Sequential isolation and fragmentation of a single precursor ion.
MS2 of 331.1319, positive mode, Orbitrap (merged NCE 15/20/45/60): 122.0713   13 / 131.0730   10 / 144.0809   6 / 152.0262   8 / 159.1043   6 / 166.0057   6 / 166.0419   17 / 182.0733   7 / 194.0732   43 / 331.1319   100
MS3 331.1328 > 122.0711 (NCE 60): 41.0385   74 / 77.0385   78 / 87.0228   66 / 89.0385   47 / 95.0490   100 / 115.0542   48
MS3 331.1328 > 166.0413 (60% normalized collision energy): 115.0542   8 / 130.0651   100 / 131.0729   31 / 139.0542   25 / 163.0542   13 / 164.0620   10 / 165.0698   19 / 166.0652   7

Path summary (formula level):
C17H20ClN4O+ -(C11H12ClNO)-> C6H8N3+
C17H20ClN4O+ -(C8H11N3O)-> C9H9ClN+
1. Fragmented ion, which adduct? [M+H]+
2. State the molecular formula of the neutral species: C17H19ClN4O
3. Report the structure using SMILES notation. CC1(C)CN(C(=O)C2CCc3nncn3C2)c2cccc(Cl)c21
